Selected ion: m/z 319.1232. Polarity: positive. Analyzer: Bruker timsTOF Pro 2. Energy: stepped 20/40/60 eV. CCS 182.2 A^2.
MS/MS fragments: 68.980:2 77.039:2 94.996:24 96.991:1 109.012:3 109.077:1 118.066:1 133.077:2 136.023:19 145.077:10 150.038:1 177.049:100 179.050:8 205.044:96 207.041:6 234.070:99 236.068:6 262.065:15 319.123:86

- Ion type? [M+H]+
- Assign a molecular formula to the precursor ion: C15H19N4O2S+
- m/z 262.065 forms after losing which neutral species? C3H7N
- Give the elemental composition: C15H18N4O2S
- Structural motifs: amide; thiophene; pyrimidine
- SMILES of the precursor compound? N(C(=O)CNC(=O)c1sc2nc(C)nc(C)c2c1C)C1CC1
